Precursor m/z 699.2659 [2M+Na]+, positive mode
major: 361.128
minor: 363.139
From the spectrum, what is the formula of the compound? C18H18N4O3. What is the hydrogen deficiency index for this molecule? 12. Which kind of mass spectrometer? Bruker timsTOF Pro 2. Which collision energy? 20 eV. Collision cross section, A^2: 237.9.
